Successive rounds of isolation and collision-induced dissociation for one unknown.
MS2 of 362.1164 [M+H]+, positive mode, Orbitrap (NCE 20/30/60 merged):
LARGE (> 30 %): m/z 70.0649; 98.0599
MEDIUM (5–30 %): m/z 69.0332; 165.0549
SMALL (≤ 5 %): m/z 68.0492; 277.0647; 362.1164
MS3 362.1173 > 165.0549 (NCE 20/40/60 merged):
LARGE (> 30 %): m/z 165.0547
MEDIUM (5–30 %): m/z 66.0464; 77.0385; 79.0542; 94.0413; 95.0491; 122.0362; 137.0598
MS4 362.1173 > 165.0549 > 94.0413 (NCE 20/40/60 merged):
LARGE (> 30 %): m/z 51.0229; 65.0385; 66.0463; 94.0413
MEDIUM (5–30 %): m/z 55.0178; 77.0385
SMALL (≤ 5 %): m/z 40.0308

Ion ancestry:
C17H20N3O4S+ -(C8H11N3OS)-> C9H9O3+ -(C3H3O2)-> C6H6O+
Question: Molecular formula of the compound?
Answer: C17H19N3O4S
Question: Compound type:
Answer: Benzene and substituted derivatives / Methoxybenzenes
Question: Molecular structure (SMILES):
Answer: COc1ccc(C(=O)N(CN2CCCC2=O)c2nccs2)cc1OC
